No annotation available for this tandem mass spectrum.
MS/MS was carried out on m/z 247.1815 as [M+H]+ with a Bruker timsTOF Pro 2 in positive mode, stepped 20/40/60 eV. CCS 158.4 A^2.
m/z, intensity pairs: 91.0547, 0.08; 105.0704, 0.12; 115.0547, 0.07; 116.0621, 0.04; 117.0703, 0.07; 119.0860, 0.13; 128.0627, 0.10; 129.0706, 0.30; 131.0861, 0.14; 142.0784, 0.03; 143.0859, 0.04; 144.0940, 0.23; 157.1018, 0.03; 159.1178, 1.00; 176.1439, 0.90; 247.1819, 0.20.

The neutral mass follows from [M+H]+ as 247.1815 - 1.0073 = 246.1742 Da.
Note: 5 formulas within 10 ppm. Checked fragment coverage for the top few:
C13H27O2P -2.6 ppm, 0%
C14H27ClO -3.3 ppm, 0%
C15H22N2O +4.1 ppm, 99%
The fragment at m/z 176.1439 argues against C13H27O2P, since only C15H22N2O gives a fit, namely C12H18N+.
C15H22N2O accounts for the largest share of fragment intensity and is selected (+4.1 ppm, RDBE 6).
The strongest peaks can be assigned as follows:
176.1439 C12H18N+, loss of C3H5NO
159.1178 C12H15+, loss of C3H8N2O
144.0940 C11H12+, loss of C4H11N2O
131.0861 C10H11+, loss of C5H12N2O
129.0706 C10H9+, loss of C5H14N2O
119.0860 C9H11+, loss of C6H12N2O
105.0704 C8H9+, loss of C7H14N2O
Assign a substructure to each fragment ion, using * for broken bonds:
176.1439 *N1CCCC1c1cc(C)ccc1C
159.1178 *CCCC(*)c1cc(C)ccc1C
144.0940 *CCC(*)c1cc(C)ccc1C
131.0861 *CC(*)c1cc(C)ccc1C
Pretty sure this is 2-amino-1-[2-(2,5-dimethylphenyl)pyrrolidin-1-yl]propan-1-one, C15H22N2O, SMILES Cc1ccc(C)c(C2CCCN2C(=O)C(C)N)c1.
Without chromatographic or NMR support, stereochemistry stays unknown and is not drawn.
